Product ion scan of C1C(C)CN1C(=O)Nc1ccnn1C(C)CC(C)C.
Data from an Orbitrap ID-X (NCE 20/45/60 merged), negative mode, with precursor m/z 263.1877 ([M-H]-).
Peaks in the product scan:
```
[41.9980, 13] (CNO-)
[82.0403, 2] (C3H4N3-)
[108.0197, 46] (C4H2N3O-)
[179.0933, 6] (C8H11N4O-)
[221.1402, 3] (C11H17N4O-)
[263.1877, 100] (C14H23N4O-)
```
